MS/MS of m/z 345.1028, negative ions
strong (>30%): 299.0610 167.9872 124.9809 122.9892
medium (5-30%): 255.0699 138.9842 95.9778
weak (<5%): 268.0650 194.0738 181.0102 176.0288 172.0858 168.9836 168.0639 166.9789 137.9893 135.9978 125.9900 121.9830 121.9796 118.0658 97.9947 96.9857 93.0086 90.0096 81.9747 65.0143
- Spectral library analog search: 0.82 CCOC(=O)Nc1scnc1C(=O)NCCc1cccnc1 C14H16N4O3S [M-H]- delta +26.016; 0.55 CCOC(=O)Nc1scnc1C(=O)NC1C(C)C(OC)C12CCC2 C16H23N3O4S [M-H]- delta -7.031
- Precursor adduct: [M-H]-
- Formulas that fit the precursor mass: C16H18N4O3S (+0.3 ppm), C17H11FN8 (+2.9 ppm), C11H13F3N8O2 (-3.7 ppm), C23H19ClO (-6.8 ppm); 87 CHNOPSFCl formulas within 10 ppm
- Which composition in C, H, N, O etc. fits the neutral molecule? C16H18N4O3S
- What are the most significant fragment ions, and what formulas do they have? 299.0610 C14H11N4O2S-; 255.0699 C13H11N4S-; 167.9872 C5H2N3O2S-; 124.9809 C4HN2OS-; 121.9830 C4N3S-; 118.0658 C8H8N-; 96.9857 C3HN2S-; 81.9747 C3NS-
- Can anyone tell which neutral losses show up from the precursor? C2H6O (ethanol) to 299.0610
- 2D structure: CCOC(=O)Nc1scnc1C(=O)NCC1(c2ccncc2)CC1
- Instrument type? Bruker timsTOF Pro 2
- Collision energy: 40 eV
- CCS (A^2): 192.1
